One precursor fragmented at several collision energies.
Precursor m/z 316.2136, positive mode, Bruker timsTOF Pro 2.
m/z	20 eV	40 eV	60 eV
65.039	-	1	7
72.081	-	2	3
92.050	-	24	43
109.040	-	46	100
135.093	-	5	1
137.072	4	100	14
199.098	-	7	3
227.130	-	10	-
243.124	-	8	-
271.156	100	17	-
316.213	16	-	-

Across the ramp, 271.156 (C15H19N4O+) is the base peak at the low end and 109.040 (C5H5N2O+) at the high end.
Which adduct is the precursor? [M+H]+
State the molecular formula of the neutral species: C17H25N5O
Molecular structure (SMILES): CCn1nc(C)cc1C(=O)N(CCN(C)C)Cc1ccccn1
